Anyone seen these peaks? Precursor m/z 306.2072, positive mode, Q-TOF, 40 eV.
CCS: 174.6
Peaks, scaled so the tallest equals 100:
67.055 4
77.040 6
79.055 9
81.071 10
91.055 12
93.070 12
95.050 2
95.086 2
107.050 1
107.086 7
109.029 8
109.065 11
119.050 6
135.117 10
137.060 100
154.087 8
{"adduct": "[M+H]+", "neutral_mass": "305.1991", "precursor_ion": "C18H28NO3+", "formula": "C18H27NO3", "smiles": "CC(C)c1ccoc1C(=O)NCC1CCC2(CCCCC2)O1", "name": "N-({1-oxaspiro[4.5]decan-2-yl}methyl)-3-(propan-2-yl)furan-2-carboxamide"}
